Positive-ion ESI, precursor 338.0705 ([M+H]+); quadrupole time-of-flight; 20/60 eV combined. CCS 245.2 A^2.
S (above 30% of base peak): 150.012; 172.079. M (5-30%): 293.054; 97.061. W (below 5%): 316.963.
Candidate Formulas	C15H13ClFN3O3 (+0.8 ppm), C12H20Cl2F3NS (-4.0 ppm), C8H18ClF2N5OS2 (+6.8 ppm); 90 CHNOPSFCl formulas within 10 ppm
Formula	C15H13ClFN3O3
Rdbe	10
Groups	amide; benzene ring; pyrrolidine; aryl chloride
Smiles	NC(=O)C1CC(F)CN1C(=O)c1coc(-c2ccccc2Cl)n1
